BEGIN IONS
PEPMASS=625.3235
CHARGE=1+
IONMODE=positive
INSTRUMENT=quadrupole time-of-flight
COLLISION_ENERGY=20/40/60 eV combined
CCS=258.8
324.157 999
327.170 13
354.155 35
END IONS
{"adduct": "[2M+Na]+", "formula": "C18H23NO3", "fragments": "324.157 C18H23NNaO3+", "rdbe": "8"}
